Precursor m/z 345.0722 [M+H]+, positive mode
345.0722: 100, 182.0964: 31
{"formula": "C17H16N2O2S2", "fragments": "182.0964 C13H12N+", "smiles": "Cc1cccc(-c2ncccc2CNS(=O)(=O)c2cccs2)c1", "name": "N-{[2-(3-METHYLPHENYL)PYRIDIN-3-YL]METHYL}THIOPHENE-2-SULFONAMIDE", "instrument": "Orbitrap ID-X", "collision_energy": "NCE 20"}
